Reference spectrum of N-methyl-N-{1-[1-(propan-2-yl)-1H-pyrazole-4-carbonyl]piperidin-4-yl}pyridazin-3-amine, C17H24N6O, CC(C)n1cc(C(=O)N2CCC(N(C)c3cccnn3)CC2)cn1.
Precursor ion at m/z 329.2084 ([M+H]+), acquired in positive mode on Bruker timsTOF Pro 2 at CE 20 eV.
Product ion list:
> 30 % at m/z 137.071; 329.209.
5–30 % at m/z 95.024; 219.125; 220.142.
≤ 5 % at m/z 110.071.
